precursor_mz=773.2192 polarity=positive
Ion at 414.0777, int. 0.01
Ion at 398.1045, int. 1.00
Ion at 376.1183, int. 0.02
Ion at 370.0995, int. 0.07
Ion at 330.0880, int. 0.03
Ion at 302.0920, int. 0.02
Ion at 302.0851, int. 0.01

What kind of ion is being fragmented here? [2M+Na]+
Give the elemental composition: C17H15F2N5O3
Report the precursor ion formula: C34H30F4N10NaO6+
Can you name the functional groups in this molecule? amide, methoxy, benzene ring
Library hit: 2-(difluoromethoxy)-4-methoxy-N-[2-methyl-5-(1H-1,2,3,4-tetrazol-1-yl)phenyl]benzamide
Structure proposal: COc1ccc(C(=O)Nc2cc(-n3cnnn3)ccc2C)c(OC(F)F)c1
Instrument: Bruker timsTOF Pro 2
Which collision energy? stepped 20/40/60 eV
CCS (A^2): 267.8
